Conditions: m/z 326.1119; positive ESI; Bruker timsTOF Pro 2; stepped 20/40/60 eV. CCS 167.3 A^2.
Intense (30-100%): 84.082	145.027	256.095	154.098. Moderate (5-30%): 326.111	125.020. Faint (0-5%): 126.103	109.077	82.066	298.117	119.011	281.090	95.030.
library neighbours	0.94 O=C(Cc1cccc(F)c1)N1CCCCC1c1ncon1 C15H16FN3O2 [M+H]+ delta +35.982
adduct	[M+H]+
candidate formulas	C15H14F3N3O2 (+2.5 ppm), C15H20ClN3OS (+9.4 ppm), C8H19F3N3O5P (+9.8 ppm); 60 CHNOPSFCl formulas within 10 ppm
formula	C15H14F3N3O2
fragments	256.095 C13H13F3NO+; 145.027 C7H4F3+; 125.020 C7H3F2+; 84.082 C5H10N+
name	1-[2-(1,2,4-oxadiazol-3-yl)piperidin-1-yl]-2-(2,4,5-trifluorophenyl)ethan-1-one
smiles	O=C(Cc1cc(F)c(F)cc1F)N1CCCCC1c1ncon1
